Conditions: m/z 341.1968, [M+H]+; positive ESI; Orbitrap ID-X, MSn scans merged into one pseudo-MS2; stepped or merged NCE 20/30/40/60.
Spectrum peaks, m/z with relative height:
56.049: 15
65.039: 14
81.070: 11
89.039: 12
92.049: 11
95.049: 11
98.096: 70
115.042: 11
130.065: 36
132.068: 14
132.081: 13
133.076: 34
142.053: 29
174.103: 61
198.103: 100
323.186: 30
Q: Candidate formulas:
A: C9H22F2N10O2 (0.0 ppm), C19H24N4O2 (-1.2 ppm), C18H28O6 (+2.7 ppm), C12H24N10S (-3.2 ppm), C16H25FN4O3 (-4.5 ppm); 19 CHNOPSFCl formulas within 5 ppm
Q: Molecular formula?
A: C19H24N4O2
Q: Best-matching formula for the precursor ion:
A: C19H25N4O2+
Q: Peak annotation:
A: 323.186 C19H23N4O+, 198.103 C12H12N3+, 174.103 C10H12N3+, 142.053 C9H6N2+, 98.096 C6H12N+, 95.049 C6H7O+, 89.039 C7H5+, 56.049 C3H6N+
Q: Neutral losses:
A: H2O (water) to 323.186
Q: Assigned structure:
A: c1ccccc1-n1nc(NC(=O)C2(NC(C)=O)CCCCC2)cc1C
